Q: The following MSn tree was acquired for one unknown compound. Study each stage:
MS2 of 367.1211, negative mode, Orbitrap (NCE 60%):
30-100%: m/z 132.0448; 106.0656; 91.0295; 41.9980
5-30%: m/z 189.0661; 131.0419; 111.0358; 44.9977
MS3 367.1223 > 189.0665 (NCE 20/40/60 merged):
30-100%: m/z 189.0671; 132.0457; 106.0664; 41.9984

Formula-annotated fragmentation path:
C16H17F2N4O4- -(C6H8F2N2O2)-> C10H9N2O2-
{"adduct": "[M+HCOO]-", "formula": "C15H16F2N4O2", "smiles": "CNC(=O)c1ccc(C)c(NC(=O)c2cn(C)nc2C(F)F)c1"}
